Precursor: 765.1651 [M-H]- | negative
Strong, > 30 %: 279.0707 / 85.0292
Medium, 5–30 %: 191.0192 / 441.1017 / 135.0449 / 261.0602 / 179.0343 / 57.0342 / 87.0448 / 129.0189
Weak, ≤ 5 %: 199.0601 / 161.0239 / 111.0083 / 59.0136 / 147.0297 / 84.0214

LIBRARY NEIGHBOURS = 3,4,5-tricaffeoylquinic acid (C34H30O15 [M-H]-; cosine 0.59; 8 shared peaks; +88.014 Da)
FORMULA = C37H34O18
DIAGNOSTIC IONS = 179.0343 = caffeate; 59.0136 = acetate or sugar cross-ring ion
CLASS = Organic acids and derivatives > Carboxylic acids and derivatives > Hexacarboxylic acids and derivatives
GROUPS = carboxylic acid, ester, phenol, benzene ring
SMILES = CC(C)C(=O)OC(C(=O)O)C(OC(=O)C=Cc1ccc(O)c(O)c1)C(OC(=O)C=Cc1ccc(O)c(O)c1)C(OC(=O)C=Cc1ccc(O)c(O)c1)C(=O)O
INSTRUMENT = Orbitrap ID-X
COLLISION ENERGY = merged NCE 20/30/60
